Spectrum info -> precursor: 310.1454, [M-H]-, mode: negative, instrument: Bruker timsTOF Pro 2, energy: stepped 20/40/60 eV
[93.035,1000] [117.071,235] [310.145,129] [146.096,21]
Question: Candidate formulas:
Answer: C19H21NO3 (+1.7 ppm), C17H23F2NS (+2.4 ppm), C9H22FN7O2S (-4.2 ppm), C17H18FN5 (-6.3 ppm), C13H26ClNO5 (+8.8 ppm); 29 CHNOPSFCl formulas within 10 ppm
Question: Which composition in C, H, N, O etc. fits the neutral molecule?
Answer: C19H21NO3
Question: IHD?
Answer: 10
Question: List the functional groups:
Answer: carboxylic acid, tertiary amine, benzene ring, pyrrolidine
Question: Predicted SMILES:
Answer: O=C(O)c1ccccc1OCCN1CCC(c2ccccc2)C1
Question: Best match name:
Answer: 2-[2-(3-phenylpyrrolidin-1-yl)ethoxy]benzoic acid
